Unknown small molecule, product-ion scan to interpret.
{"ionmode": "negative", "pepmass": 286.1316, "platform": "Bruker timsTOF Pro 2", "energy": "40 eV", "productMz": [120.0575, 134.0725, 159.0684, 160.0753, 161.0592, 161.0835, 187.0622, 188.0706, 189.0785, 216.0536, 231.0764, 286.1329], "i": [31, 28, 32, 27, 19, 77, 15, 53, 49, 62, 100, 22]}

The [M-H]- assignment implies a neutral mass of 286.1316 + 1.0073 = 287.1389 Da.
Filtering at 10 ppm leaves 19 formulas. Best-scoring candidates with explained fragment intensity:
C14H17N5O2 +2.3 ppm, 100%
C14H25NOS2 +3.9 ppm, 57%
C9H18ClN9 +5.2 ppm, 87%
The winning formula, C14H17N5O2, shows a +2.3 ppm deviation and RDBE 9.
Fragment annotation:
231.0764 C10H9N5O2-, loss of C4H7
216.0536 C9H6N5O2-, loss of C5H10
Substructure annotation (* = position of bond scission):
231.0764 *n1c(=O)c2c(nc3[nH]c(C)c(C)n32)n(C)c1=O
We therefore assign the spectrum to CC=CCn1c(=O)c2c(nc3[nH]c(C)c(C)n32)n(C)c1=O, a compound of formula C14H17N5O2.
